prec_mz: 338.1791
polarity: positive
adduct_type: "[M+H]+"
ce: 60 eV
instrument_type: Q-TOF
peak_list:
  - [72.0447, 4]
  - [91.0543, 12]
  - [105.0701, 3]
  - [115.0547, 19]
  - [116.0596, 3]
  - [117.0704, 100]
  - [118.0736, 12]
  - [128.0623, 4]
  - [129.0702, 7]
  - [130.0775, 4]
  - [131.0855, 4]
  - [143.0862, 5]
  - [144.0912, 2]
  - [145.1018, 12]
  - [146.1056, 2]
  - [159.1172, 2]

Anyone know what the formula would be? C18H27NO3S
Do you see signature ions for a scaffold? 91.0543 = benzyl/tropylium
RDBE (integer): 6
Annotation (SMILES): CC1(CNC(=O)CS(=O)(=O)C(C)(C)C)CCCc2ccccc21
